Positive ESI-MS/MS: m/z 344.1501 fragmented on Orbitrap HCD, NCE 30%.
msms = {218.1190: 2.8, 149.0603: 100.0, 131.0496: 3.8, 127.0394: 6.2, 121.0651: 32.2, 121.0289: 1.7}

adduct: [M+H]+
neutral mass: 343.1420
formula: C19H21NO5
fragments: 149.0603 C9H9O2+; 131.0496 C9H7O+; 127.0394 C6H7O3+; 121.0651 C8H9O+
smiles: CCOc1ccccc1C(=O)N1CCC(Oc2cc(C)oc(=O)c2)C1
